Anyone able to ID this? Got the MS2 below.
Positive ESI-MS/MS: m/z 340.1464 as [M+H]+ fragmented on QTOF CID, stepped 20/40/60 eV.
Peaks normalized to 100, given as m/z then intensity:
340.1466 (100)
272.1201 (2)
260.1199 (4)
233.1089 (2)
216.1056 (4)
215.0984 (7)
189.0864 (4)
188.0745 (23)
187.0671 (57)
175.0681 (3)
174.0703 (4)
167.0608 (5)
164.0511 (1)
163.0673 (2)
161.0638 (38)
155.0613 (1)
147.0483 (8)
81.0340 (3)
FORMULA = C19H18FN3O2
RDBE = 12
SMILES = O=C(NCc1ccco1)C1CCCN1c1ccnc2c(F)cccc12
